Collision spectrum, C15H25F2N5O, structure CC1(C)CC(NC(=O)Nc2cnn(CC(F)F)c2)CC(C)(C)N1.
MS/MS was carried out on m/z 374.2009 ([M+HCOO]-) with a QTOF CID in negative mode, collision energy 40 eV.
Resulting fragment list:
146.0535, 100 [C5H6F2N3-] | 81.0327, 13 | 106.0406, 9 [C5H4N3-] | 328.1953, 8 [C15H24F2N5O-] | 126.0472, 2 [C5H5FN3-]
Collision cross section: 199.1
